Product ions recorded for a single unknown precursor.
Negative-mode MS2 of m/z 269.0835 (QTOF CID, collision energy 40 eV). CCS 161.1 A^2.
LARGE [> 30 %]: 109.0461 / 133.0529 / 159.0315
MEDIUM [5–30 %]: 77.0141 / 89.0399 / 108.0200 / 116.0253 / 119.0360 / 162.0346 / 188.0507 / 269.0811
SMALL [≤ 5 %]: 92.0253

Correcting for [M-H]-, the parent compound comes out at 269.0835 + 1.0073 = 270.0908 Da.
With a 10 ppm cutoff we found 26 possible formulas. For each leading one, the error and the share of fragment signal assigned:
C14H11FN4O -3.4 ppm, 100%
C6H13ClF2N8 -4.4 ppm, 90%
C11H12F2N4O2 -7.6 ppm, 100%
C12H16FN2O2P -9.5 ppm, 95%
NOTE: C14H11FN4O and C11H12F2N4O2 tie on coverage -> reporting C14H11FN4O (-3.4 ppm, RDBE 11)
Fragment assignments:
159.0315 C7H3N4O-, loss of C7H7F
116.0253 C6H2N3-, loss of C8H8FNO
109.0461 C7H6F-, loss of C7H4N4O
89.0399 C7H5-, loss of C7H5FN4O
What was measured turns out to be Cc1cc(F)ccc1C(=O)Nc1ccc2nncn2c1, i.e. C14H11FN4O.
Alternative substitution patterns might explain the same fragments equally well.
